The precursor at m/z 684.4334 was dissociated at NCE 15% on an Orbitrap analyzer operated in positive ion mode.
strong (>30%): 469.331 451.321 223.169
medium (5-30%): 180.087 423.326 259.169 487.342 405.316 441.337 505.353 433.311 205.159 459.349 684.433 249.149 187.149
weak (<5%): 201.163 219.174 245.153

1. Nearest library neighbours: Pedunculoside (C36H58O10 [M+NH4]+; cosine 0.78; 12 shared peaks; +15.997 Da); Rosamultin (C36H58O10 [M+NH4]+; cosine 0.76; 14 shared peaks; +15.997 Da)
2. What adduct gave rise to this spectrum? [M+NH4]+
3. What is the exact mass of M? 666.3979
4. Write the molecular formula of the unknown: C36H58O11
5. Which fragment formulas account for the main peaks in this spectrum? 469.331 C30H45O4+, 451.321 C30H43O3+, 223.169 C14H23O2+
6. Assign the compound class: Lipids and lipid-like molecules > Prenol lipids > Triterpenoids
7. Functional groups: ester; alcohol; glycoside
8. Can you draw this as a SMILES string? CC1(C)CCC2(C(=O)OC3OC(CO)C(O)C(O)C3O)CCC3(C)C(=CCC4C5(C)CC(O)C(O)C(C)(C)C5C(O)CC43C)C2C1O
